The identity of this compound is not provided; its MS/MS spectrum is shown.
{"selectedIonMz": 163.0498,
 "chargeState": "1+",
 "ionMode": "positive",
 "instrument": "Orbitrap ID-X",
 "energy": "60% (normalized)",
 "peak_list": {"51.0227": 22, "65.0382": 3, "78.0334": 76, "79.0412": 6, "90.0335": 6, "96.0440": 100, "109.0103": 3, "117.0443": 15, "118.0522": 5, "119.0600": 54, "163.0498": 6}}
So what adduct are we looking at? [M+H]+. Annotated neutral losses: CO2 (carbon dioxide) to 119.0600, CH2O2 (formic acid (or H2O + CO)) to 117.0443. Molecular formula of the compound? C8H6N2O2. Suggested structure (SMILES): O=C(O)c1cccc2nccn12.
